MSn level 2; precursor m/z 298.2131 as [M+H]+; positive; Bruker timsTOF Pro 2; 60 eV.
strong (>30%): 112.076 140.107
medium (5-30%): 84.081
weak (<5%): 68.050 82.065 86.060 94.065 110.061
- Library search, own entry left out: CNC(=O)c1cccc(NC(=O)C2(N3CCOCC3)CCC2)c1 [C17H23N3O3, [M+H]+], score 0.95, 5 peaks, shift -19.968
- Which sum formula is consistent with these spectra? C15H27N3O3
- Structure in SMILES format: CC(C)NC(=O)CCNC(=O)C1(N2CCOCC2)CCC1
